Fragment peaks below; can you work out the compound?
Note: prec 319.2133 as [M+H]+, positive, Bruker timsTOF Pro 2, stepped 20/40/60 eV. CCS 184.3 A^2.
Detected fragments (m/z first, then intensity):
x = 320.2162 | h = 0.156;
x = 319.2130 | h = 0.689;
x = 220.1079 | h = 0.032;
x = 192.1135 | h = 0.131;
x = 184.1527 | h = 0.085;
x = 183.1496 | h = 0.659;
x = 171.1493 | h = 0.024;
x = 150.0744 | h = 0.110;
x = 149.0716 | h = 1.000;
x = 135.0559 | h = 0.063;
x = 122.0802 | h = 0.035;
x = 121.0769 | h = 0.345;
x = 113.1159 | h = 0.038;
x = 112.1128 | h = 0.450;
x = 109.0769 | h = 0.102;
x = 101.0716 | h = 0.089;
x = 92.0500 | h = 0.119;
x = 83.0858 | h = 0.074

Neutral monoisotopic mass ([M+H]+): 319.2133 - 1.0073 = 318.2060 Da
Candidates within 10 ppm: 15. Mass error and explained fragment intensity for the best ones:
C17H26N4O2 +1.4 ppm, 89%
C12H27ClN8 +4.1 ppm, 68%
C10H23FN10O +6.3 ppm, 55%
C13H22N10 +9.8 ppm, 85%
C12H24F2N8 -10.0 ppm, 79%
Evidence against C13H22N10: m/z 101.0716 is matched only by C4H9N2O+ from C17H26N4O2.
C17H26N4O2 was retained as the molecular formula: +1.4 ppm, RDBE 7, best fragment agreement.
Proposed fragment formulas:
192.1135 C10H14N3O+, loss of C7H13NO
183.1496 C10H19N2O+, loss of C7H8N2O
149.0716 C8H9N2O+, loss of C9H18N2O
121.0769 C7H9N2+, loss of C10H18N2O2
112.1128 C7H14N+, loss of C10H13N3O2
109.0769 C6H9N2+, loss of C11H18N2O2
92.0500 C6H6N+, loss of C11H21N3O2
Candidate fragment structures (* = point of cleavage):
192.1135 *CN(C)CC(=O)Nc1cccc(C)n1
183.1496 *CN(C)CC(=O)NC1CCCCC1
149.0716 *CC(=O)Nc1cccc(C)n1
109.0769 *Nc1cccc(C)n1
Match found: C17H26N4O2 / C(=O)(CN(C)CC(=O)NC1CCCCC1)Nc1cccc(C)n1
